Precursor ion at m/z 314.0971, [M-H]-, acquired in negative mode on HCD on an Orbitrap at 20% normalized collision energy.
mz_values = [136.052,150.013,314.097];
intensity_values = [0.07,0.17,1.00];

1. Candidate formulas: C16H17N3O2S (+0.7 ppm), C9H17N9S2 (-1.5 ppm), C15H19ClFNO3 (+2.0 ppm), C13H21ClF3NS (+2.7 ppm); 24 CHNOPSFCl formulas within 5 ppm
2. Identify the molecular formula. C16H17N3O2S
3. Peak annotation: 150.013 C6H4N3S-
4. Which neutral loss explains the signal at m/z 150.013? C10H12O2
5. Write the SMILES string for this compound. COc1ccc(CCNc2ncnc3sccc23)cc1OC
